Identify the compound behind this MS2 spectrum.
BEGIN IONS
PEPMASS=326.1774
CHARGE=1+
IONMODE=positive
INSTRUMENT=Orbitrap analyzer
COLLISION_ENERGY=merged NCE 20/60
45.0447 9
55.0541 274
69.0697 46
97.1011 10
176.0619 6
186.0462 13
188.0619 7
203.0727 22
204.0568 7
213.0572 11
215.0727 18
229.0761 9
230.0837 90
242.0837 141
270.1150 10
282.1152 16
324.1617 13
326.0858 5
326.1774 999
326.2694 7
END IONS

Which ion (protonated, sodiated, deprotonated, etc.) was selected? [M+H]+. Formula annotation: C18H20FN5. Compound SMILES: CC1CC(C)CN(c2ncnc3c2cnn3-c2ccc(F)cc2)C1.
